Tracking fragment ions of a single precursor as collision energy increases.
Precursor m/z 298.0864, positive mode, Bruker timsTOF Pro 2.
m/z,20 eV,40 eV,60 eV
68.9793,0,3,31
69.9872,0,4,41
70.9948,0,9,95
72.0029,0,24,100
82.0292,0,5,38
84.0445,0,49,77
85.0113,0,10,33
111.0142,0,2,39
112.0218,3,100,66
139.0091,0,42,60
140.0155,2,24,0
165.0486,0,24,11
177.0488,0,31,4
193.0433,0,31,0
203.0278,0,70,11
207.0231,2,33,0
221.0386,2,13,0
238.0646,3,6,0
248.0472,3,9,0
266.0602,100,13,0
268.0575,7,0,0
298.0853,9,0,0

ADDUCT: [M+H]+
FORMULA: C12H15N3O4S
SMILES: COCc1nc(C)c(C(=O)NC2CCC(=O)NC2=O)s1
